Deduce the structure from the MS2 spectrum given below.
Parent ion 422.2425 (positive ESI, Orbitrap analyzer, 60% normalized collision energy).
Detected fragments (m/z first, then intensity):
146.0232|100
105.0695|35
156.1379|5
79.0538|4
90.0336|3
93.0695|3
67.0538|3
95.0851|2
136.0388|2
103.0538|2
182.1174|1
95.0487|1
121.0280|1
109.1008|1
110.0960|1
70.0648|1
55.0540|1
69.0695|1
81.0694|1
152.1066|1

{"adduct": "[M+H]+", "formula": "C25H31N3O3", "smiles": "O=C(NCCc1ccccc1)c1ccc(NC(=O)N2CCC(C3CCOCC3)C2)cc1"}
